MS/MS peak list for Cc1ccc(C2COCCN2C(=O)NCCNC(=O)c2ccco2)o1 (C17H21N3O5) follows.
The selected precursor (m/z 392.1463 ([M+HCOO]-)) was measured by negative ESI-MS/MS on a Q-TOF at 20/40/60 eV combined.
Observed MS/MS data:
```
(179.0460 100);
(346.1401 97);
(166.0874 68);
(136.0763 13);
(138.0560 8);
(95.0498 5);
(124.0758 4);
(121.0524 3)
```
Collision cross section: 191.2
